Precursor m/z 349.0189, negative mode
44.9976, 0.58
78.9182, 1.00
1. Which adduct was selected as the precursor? [M+HCOO]-
2. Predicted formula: C14H13BrN2O
3. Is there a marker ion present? 78.9182 = bromide
4. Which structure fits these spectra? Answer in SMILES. Cc1ccc(C(=O)NCc2cccnc2)cc1Br
5. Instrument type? Orbitrap ID-X
6. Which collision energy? NCE 60%
